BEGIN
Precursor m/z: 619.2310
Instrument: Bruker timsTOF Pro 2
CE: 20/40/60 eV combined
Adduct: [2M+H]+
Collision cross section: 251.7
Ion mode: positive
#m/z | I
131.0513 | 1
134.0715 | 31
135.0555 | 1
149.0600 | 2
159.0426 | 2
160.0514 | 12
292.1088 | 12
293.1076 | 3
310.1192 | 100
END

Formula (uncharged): C17H15N3O3. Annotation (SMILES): O=C(CCc1ccccc1C(=O)O)Nc1nc2ccccc2[nH]1. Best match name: 2-{2-[(1H-1,3-benzodiazol-2-yl)carbamoyl]ethyl}benzoic acid.
